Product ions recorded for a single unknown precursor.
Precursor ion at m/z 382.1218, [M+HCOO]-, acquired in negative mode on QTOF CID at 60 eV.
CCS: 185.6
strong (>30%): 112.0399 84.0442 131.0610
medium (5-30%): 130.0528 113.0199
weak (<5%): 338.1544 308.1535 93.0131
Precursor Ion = C17H18F2N3O5-
Formula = C16H17F2N3O3
Rdbe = 9
Groups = amide; lactam; benzene ring; aryl fluoride
Smiles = CNC(=O)C1CC(=O)N(C2CN(C(=O)c3ccc(F)cc3F)C2)C1
